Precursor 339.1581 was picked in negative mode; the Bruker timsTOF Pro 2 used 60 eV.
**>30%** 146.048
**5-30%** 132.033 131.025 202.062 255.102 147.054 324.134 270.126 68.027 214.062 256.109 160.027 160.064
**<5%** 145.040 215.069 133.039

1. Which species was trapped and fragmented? [M-H]-
2. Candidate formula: C17H20N6O2
3. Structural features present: amide; benzene ring; piperidine; imidazole
4. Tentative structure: Cn1c(=O)[nH]c2ccc(C(=O)N3CCC(Cn4cncn4)CC3)cc21
